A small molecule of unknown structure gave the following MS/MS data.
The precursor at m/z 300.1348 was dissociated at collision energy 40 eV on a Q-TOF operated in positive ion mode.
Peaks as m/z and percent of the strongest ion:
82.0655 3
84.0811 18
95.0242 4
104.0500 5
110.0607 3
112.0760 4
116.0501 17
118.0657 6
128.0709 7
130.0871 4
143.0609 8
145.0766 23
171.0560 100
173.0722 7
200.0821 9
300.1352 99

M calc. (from [M+H]+): 300.1348 - 1.0073 = 299.1275 Da
Candidates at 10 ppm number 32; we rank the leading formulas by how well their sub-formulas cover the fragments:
C16H17N3O3 +1.8 ppm, 100%
C9H14FN9O2 +6.9 ppm, 100%
C8H19ClFN7O2 +0.8 ppm, 81%
C8H21N5O5S +4.0 ppm, 70%
Tie-break: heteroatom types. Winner C16H17N3O3 (+1.8 ppm, RDBE 10); runner-up C9H14FN9O2 needs more element kinds.
Working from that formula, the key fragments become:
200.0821 C11H10N3O+, loss of C5H8O2
173.0722 C10H9N2O+, loss of C6H9NO2
171.0560 C10H7N2O+, loss of C6H11NO2
145.0766 C9H9N2+, loss of C7H9NO3
143.0609 C9H7N2+, loss of C7H11NO3
128.0709 C6H10NO2+, loss of C10H8N2O
84.0811 C5H10N+, loss of C11H8N2O3
We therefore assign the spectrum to CC1(C(=O)O)CCN(C(=O)c2cncn2-c2ccccc2)C1, a compound of formula C16H17N3O3.
